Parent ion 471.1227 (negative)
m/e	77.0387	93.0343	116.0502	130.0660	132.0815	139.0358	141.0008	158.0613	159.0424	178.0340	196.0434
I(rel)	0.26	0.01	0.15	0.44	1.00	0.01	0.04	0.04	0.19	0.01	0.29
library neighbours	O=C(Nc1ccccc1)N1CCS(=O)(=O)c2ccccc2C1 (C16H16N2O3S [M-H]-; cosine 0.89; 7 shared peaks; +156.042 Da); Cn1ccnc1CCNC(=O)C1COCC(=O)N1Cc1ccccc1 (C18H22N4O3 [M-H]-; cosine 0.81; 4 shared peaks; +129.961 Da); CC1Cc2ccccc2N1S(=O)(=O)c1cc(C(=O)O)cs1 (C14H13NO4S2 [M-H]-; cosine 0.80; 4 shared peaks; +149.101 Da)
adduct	[M+HCOO]-
formula	C20H21F3N2O3S
fragments	196.0434 C9H10NO2S-, 132.0815 C9H10N-, 130.0660 C9H8N-, 116.0502 C8H6N-, 77.0387 C6H5-
smiles	CC(Cc1ccccc1C(F)(F)F)NC(=O)N1CCS(=O)(=O)c2ccccc2C1
instrument	Bruker timsTOF Pro 2
collision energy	60 eV
ccs	194.4
